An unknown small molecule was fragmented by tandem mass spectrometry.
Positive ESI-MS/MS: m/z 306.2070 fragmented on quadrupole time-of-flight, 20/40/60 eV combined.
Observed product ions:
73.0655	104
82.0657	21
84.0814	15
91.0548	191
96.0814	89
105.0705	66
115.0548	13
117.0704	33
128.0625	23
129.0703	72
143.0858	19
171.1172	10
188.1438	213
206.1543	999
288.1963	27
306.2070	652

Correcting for [M+H]+, the parent compound comes out at 306.2070 - 1.0073 = 305.1997 Da.
Formula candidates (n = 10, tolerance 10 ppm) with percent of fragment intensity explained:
C18H27NO3 +2.1 ppm, 100%
C12H28N5O2P +5.4 ppm, 79%
C16H24FN5 -6.1 ppm, 93%
C11H24FN7O2 +7.1 ppm, 79%
m/z 73.0655 -> C4H9O+ (from C18H27NO3); no match within C16H24FN5.
Looks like C18H27NO3 is the answer: fragments fit, +2.1 ppm, RDBE 6.
Fragment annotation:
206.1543 C13H20NO+, loss of C5H8O2
188.1438 C13H18N+, loss of C5H10O3
129.0703 C10H9+, loss of C8H19NO3
105.0705 C8H9+, loss of C10H19NO3
96.0814 C6H10N+, loss of C12H18O3
91.0548 C7H7+, loss of C11H21NO3; benzyl/tropylium
73.0655 C4H9O+, loss of C14H19NO2
Identified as 1-[3-benzyl-3-(hydroxymethyl)piperidin-1-yl]-3-hydroxy-2,2-dimethylpropan-1-one (C18H27NO3); SMILES: CC(C)(CO)C(=O)N1CCCC(CO)(Cc2ccccc2)C1
